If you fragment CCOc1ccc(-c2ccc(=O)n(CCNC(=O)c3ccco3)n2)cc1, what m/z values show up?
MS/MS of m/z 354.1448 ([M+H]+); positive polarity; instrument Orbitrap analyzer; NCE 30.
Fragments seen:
95.013 (39)
138.055 (999)
217.097 (113)
243.113 (337)
286.119 (34)
